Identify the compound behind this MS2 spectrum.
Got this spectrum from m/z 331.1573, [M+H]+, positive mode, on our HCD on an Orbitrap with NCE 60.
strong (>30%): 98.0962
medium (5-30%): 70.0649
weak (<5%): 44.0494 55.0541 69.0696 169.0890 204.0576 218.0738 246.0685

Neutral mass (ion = [M+H]+): 331.1573 - 1.0073 = 330.1500 Da.
Of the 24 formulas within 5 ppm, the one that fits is C19H23ClN2O (+0.4 ppm, RDBE 9).
Which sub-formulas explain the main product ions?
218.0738 C13H13ClN+, loss of C6H11NO
98.0962 C6H12N+, loss of C13H12ClNO
70.0649 C4H8N+, loss of C15H16ClNO
55.0541 C4H7+, loss of C15H17ClN2O
Assign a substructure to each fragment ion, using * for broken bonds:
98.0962 *CN1CCCCC1
Class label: Substituted pyrroles
Taken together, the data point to c1cc(Cl)ccc1-n1c(C)cc(C(=O)CN2CCCCC2)c1C (C19H23ClN2O).
